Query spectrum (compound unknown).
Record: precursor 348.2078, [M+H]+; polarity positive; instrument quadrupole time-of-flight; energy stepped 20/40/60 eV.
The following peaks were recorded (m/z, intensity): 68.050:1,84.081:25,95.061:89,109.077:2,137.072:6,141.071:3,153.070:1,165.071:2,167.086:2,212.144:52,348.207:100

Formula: C22H25N3O
Groups: amide; benzene ring; piperidine; pyrazole
Smiles: Cn1cc(CCC(=O)N2CCC(c3cccc4ccccc34)CC2)cn1
Name: 3-(1-methyl-1H-pyrazol-4-yl)-1-[4-(naphthalen-1-yl)piperidin-1-yl]propan-1-one
